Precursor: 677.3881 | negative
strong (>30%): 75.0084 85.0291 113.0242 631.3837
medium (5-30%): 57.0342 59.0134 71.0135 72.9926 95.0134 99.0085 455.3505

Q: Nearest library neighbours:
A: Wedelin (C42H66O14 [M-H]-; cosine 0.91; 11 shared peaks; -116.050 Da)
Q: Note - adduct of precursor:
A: [M+HCOO]-
Q: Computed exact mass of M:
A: 632.3924
Q: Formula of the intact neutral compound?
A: C36H56O9
Q: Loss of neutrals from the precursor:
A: CH2O2 (formic acid from the adduct) to 631.3837
Q: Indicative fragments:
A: 113.0242 = hexuronic-acid or hexose ring fragment, 59.0134 = acetate or sugar cross-ring ion
Q: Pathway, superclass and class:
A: Terpenoids; Triterpenoids; Oleanane triterpenoids
Q: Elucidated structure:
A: CC1(C)CCC2(C(=O)O)CCC3(C)C(=CCC4C5(C)CCC(OC6OC(C(=O)O)C(O)C(O)C6O)C(C)(C)C5CCC43C)C2C1
Q: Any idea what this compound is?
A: Calenduloside E
Q: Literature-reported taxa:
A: Hedera taurica, Aralia elata, Hedera helix and 11 more
Q: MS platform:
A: Orbitrap ID-X, MSn scans merged into one pseudo-MS2
Q: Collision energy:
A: NCE 15/20/40/60 merged
